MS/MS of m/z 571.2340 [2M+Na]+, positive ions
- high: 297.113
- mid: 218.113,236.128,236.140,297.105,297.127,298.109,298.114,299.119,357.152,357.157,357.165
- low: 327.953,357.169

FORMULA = C14H15FN4O
FRAGMENTS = 297.113 C14H15FN4NaO+
INSTRUMENT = Bruker timsTOF Pro 2
COLLISION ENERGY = stepped 20/40 eV
CCS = 240.5
